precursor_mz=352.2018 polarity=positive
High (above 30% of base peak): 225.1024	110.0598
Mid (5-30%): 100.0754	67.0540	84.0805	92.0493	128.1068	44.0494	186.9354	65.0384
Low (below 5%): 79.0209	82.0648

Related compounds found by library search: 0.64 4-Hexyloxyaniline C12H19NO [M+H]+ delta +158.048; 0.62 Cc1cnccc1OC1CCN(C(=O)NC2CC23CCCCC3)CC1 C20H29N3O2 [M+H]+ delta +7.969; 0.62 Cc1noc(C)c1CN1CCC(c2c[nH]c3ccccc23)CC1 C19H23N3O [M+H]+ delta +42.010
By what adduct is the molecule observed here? [M+H]+
MolecularFormula: C21H25N3O2
Peak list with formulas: 225.1024 C14H13N2O+; 110.0598 C6H8NO+; 100.0754 C5H10NO+; 84.0805 C5H10N+; 67.0540 C5H7+
Which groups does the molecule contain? urea; benzene ring; pyridine; morpholine
Identify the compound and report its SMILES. Cc1ccc(Cc2ccccn2)cc1NC(=O)N1CCOC2(CCC2)C1
MS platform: Orbitrap ID-X
Collision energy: NCE 60
